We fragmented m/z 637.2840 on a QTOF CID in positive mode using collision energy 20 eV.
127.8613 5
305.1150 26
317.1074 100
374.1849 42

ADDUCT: [2M+H]+
FORMULA: C17H19FN2O3
